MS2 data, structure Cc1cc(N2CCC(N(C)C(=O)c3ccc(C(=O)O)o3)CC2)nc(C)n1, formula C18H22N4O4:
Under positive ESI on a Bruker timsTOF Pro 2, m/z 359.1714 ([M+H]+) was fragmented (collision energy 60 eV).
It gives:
intense [30-100%]: 136.087. moderate [5-30%]: 107.061, 108.069, 139.003, 190.135. faint [0-5%]: 95.061, 148.087, 150.103, 162.103.
